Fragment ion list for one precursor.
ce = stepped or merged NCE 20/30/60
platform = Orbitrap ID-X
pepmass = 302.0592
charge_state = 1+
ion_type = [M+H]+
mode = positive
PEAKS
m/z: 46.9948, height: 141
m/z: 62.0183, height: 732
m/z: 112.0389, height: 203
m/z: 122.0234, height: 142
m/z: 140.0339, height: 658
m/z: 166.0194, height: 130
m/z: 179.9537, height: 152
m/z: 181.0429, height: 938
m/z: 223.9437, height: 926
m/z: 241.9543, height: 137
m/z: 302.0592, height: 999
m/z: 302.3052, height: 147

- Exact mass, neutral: 301.0521
- Identify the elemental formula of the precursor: C14H12N3O3S+
- Fragment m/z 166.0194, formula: C7H6N2OS+
- Neutral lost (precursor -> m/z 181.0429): C6H3NO2
- What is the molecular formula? C14H11N3O3S
- Substructures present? carboxylic acid; methoxy; benzene ring; pyridine; thiazole
- Structure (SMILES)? COc1ccc2nc(Nc3ncccc3C(=O)O)sc2c1
